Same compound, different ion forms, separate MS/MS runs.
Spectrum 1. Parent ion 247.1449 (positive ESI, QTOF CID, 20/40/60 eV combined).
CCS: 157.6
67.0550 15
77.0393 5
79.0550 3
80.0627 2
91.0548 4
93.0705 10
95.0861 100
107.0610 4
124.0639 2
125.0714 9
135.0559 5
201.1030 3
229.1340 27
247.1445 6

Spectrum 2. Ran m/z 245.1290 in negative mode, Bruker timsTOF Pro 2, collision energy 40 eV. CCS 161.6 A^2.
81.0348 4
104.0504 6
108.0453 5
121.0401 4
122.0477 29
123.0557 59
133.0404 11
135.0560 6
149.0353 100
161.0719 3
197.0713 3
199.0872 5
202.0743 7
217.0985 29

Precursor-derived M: 246.1376 from 247.1449 as [M+H]+, 246.1363 from 245.1290 as [M-H]-.
Identify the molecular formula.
C14H18N2O2
What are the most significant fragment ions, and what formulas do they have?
from the [M-H]- precursor, 217.0985 C12H13N2O2-; 149.0353 C7H5N2O2-; 133.0404 C7H5N2O-; 123.0557 C6H7N2O-; 122.0477 C6H6N2O-
Deduced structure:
C=CCC1(C(=O)Nc2ccc(C)nc2O)CCC1
